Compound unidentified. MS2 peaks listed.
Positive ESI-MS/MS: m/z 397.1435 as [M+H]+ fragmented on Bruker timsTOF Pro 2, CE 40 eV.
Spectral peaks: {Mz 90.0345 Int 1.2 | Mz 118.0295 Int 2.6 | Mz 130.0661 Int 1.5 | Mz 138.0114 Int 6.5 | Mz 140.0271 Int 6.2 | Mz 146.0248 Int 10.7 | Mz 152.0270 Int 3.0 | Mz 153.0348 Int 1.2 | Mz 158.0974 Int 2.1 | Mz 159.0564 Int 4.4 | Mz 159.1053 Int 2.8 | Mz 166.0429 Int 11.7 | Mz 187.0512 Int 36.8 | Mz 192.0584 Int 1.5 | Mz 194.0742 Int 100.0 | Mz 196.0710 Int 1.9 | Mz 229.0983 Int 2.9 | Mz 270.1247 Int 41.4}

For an [M+H]+ ion, the uncharged species has mass 397.1435 - 1.0073 = 396.1362 Da.
Got 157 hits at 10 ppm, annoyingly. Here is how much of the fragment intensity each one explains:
C14H21ClN10S +0.6 ppm, 100%
C16H18F2N6O4 +1.2 ppm, 100%
C21H21ClN4O2 +2.3 ppm, 100%
The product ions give C21H21ClN4O2 and C14H21ClN10S the same support; formula: C21H21ClN4O2 (+2.3 ppm, RDBE 13).
Sub-formulas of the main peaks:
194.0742 C11H13ClN+, loss of C10H9N3O2
166.0429 C9H9ClN+, loss of C12H13N3O2
140.0271 C7H7ClN+, loss of C14H15N3O2
138.0114 C7H5ClN+, loss of C14H17N3O2
Fragment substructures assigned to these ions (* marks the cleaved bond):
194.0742 *C1CCCN(c2ccccc2Cl)C1
The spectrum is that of N-[1-(2-chlorophenyl)piperidin-3-yl]-3-(5-methyl-1,3,4-oxadiazol-2-yl)benzamide, C21H21ClN4O2, SMILES N(C(=O)c1cccc(-c2nnc(C)o2)c1)C1CCCN(c2ccccc2Cl)C1.
